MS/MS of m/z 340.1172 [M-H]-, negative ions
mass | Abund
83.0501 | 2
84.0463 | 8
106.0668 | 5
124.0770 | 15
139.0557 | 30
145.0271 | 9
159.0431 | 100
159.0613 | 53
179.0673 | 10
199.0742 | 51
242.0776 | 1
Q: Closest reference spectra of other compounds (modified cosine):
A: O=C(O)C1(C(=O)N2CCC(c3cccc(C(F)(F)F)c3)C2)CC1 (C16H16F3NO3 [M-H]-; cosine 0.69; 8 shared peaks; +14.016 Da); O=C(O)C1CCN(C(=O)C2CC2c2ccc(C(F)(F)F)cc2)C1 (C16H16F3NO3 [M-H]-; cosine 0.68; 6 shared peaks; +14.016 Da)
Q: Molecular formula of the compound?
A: C17H18F3NO3
Q: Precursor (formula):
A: C17H17F3NO3-
Q: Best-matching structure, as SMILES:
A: O=C(O)C1(C(=O)N2CCCC(c3cccc(C(F)(F)F)c3)C2)CC1
Q: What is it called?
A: 1-{3-[3-(trifluoromethyl)phenyl]piperidine-1-carbonyl}cyclopropane-1-carboxylic acid
Q: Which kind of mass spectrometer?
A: Bruker timsTOF Pro 2
Q: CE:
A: 40 eV
Q: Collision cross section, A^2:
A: 178.1
